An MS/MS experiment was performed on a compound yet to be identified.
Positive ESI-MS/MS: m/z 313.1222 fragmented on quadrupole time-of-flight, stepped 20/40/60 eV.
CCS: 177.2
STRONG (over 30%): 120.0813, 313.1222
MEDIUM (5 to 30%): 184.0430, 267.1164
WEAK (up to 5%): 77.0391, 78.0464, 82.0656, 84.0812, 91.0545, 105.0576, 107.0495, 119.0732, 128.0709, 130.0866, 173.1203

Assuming [M+H]+, what neutral mass results? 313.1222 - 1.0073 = 312.1149 Da.
10 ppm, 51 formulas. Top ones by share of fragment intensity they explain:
C13H18FN4O2P -0.7 ppm, 100%
C12H14F2N6O2 +0.9 ppm, 100%
C14H20N2O4S +1.7 ppm, 100%
C8H21N6O3PS +5.1 ppm, 100%
C14H20N2O4S or C12H14F2N6O2? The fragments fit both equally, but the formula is C14H20N2O4S (+1.7 ppm, RDBE 6).
Consistent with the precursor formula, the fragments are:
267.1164 C13H19N2O2S+, loss of formic acid (or H2O + CO) (CH2O2)
184.0430 C8H10NO2S+, loss of C6H11NO2
120.0813 C8H10N+, loss of C6H11NO4S
91.0545 C7H7+, loss of C7H14N2O4S; benzyl/tropylium
84.0812 C5H10N+, loss of C9H11NO4S
Structure: CNS(=O)(=O)c1ccc(CN2CCCC2(C)C(=O)O)cc1 (C14H20N2O4S).
